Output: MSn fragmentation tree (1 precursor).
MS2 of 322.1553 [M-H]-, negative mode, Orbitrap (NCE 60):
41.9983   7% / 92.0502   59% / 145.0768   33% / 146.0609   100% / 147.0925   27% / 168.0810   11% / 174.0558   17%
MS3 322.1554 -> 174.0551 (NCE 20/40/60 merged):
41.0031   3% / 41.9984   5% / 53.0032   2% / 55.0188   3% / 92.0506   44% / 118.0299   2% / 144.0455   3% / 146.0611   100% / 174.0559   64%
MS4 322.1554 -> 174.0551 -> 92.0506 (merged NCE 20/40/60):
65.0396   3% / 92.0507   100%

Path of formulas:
C19H20N3O2- -(C9H12N2)-> C10H8NO2- -(C4H2O2)-> C6H6N-
Formula	C19H21N3O2
Smiles	CC(=NNC(=O)CCC(=O)Nc1ccccc1)c1ccc(C)cc1
